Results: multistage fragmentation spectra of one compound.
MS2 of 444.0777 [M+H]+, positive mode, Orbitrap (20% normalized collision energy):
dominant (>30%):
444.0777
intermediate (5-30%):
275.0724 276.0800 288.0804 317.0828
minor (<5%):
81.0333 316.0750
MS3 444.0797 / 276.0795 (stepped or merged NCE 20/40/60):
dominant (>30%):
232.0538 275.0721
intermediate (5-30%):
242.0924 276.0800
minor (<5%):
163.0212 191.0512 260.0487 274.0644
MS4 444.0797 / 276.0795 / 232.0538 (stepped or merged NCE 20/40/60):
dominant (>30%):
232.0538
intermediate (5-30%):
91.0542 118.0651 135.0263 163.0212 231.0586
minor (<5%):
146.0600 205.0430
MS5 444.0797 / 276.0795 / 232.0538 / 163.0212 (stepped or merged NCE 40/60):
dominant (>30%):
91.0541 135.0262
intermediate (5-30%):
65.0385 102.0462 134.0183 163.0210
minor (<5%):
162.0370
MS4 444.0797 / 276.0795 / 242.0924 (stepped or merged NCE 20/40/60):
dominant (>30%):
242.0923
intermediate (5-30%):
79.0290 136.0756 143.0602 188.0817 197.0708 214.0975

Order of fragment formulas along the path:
C21H19ClN3O4S+, minus C8H5ClO2 gives C13H14N3O2S+, minus C2H4O gives C11H10N3OS+
C21H19ClN3O4S+, minus C8H5ClO2 gives C13H14N3O2S+, minus H2S gives C13H12N3O2+
{"formula": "C21H18ClN3O4S", "smiles": "Cc1sc(NC(=O)COc2ccc(Cl)cc2)nc1-c1ccc2c(c1)NC(=O)C(C)O2"}
